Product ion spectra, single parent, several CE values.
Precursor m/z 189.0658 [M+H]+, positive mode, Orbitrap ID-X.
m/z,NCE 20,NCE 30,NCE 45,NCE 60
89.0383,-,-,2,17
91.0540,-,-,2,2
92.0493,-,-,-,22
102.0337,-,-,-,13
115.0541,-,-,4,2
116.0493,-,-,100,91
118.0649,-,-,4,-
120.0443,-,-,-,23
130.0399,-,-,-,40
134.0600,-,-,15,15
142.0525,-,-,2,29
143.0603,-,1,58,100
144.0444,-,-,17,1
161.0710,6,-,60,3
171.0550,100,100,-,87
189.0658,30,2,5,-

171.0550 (C10H7N2O+) is most intense at low collision energy but is overtaken by 143.0603 (C9H7N2+) at high collision energy.
formula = C10H8N2O2
name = 2-(1H-imidazol-2-yl)benzoic acid
smiles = O=C(O)c1ccccc1-c1ncc[nH]1
